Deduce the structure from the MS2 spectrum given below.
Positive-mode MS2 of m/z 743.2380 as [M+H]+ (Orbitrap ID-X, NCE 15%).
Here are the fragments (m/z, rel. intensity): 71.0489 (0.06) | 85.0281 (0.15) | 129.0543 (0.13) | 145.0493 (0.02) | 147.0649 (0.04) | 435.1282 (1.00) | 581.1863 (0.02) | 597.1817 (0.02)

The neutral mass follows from [M+H]+ as 743.2380 - 1.0073 = 742.2307 Da.
My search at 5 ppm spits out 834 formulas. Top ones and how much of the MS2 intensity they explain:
C42H38F3O7P 0.0 ppm, 100%
C30H34N10O13 +0.1 ppm, 100%
C34H43FO15S +0.1 ppm, 100%
C41H35ClN6O6 +0.1 ppm, 100%
C33H42O19 -1.8 ppm, 100%
Parsimony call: C33H42O19 (-1.8 ppm, RDBE 13) beats C30H34N10O13, which covers the fragments equally but needs more heteroatom kinds.
The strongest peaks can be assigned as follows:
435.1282 C21H23O10+, loss of C12H20O9
147.0649 C6H11O4+, loss of C27H32O15
129.0543 C6H9O3+, loss of C27H34O16
85.0281 C4H5O2+, loss of C29H38O17
71.0489 C4H7O+, loss of C29H36O18
Q: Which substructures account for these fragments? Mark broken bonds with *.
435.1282 *Oc1c(-c2ccc(OCCO)c(OCCO)c2)oc2cc(OCCO)cc(O)c2c1=O
147.0649 *C1OC(C)C(O)C(O)C1O
85.0281 *C(C)C(O)C(*)O
So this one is Troxerutin, C33H42O19, with SMILES C(O)COc1cc(-c2oc3cc(OCCO)cc(O)c3c(=O)c2OC2OC(COC3OC(C)C(O)C(O)C3O)C(O)C(O)C2O)ccc1OCCO.
